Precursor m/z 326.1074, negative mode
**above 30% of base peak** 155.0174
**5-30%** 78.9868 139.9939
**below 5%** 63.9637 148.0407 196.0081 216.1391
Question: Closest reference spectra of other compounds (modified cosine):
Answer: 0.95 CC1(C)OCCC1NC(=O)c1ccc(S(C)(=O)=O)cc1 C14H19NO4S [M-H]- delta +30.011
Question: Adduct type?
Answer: [M-H]-
Question: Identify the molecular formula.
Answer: C15H21NO5S
Question: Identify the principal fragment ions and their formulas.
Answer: 155.0174 C7H7O2S-; 139.9939 C6H4O2S-; 78.9868 CH3O2S-
Question: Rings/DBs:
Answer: 6
Question: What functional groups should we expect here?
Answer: carboxylic acid, amide, sulfone, benzene ring
Question: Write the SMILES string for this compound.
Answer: CC(C)(C)CN(CC(=O)O)C(=O)c1ccc(S(C)(=O)=O)cc1
Question: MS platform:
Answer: Bruker timsTOF Pro 2
Question: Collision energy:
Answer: 40 eV
Question: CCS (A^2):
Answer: 180.1
